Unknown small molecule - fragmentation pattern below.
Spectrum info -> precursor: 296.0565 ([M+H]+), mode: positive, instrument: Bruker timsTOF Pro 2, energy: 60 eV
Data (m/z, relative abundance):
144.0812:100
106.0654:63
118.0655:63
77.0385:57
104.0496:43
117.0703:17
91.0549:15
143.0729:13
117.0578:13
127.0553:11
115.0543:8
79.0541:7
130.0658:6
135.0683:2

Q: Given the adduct [M+H]+, what is the neutral mass? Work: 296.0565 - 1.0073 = 295.0492 Da.
51 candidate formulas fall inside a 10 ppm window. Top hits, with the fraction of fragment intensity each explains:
C13H10FNO6 0.0 ppm, 100%
C11H12F3NO3S +0.8 ppm, 100%
C7H11F2N7S2 +2.3 ppm, 100%
C16H9NO5 +3.9 ppm, 100%
C15H10N3O2P -6.2 ppm, 100%
Fragment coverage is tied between C11H12F3NO3S and C16H9NO5; the assignment is C11H12F3NO3S (+0.8 ppm, RDBE 5).
Assigned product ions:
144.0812 C10H10N+, loss of CH3F3O3S
143.0729 C10H9N+, loss of CH4F3O3S
118.0655 C8H8N+, loss of C3H5F3O3S
117.0703 C9H9+, loss of C2H4F3NO3S
106.0654 C7H8N+, loss of C4H5F3O3S
104.0496 C7H6N+, loss of C4H7F3O3S
77.0385 C6H5+, loss of C5H8F3NO3S; phenyl
Give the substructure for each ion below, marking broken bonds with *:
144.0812 *c1ccccc1N1CCC(*)C1
143.0729 *c1ccccc1N1CCC(*)C1
77.0385 *c1ccccc1*
Our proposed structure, c1cccc(N2CCC(O)C2)c1S(=O)(=O)C(F)(F)F, matches the formula C11H12F3NO3S.
